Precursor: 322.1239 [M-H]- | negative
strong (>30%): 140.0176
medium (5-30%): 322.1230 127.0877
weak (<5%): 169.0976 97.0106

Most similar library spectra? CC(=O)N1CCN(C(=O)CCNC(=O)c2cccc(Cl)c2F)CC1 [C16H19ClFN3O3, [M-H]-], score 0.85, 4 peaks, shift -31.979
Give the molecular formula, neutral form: C15H21N3O3S
Annotate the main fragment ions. 169.0976 C8H13N2O2-, 140.0176 C6H6NOS-, 127.0877 C6H11N2O-
Structure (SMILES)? CC(=O)N1CCN(C(=O)CCNC(=O)c2sccc2C)CC1
MS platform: Bruker timsTOF Pro 2
Which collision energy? 20 eV
CCS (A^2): 175.2
